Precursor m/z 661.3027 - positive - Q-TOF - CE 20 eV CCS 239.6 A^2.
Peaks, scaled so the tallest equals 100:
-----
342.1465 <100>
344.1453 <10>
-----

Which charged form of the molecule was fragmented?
[2M+Na]+
Deduce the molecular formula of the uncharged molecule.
C13H25N3O4S
